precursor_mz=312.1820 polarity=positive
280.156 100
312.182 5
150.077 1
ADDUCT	[M+H]+
FORMULA	C17H21N5O
SMILES	CCC(CNc1ncnc2c1ncn2C)(OC)c1ccccc1
INSTRUMENT	Orbitrap ID-X
COLLISION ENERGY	NCE 15%
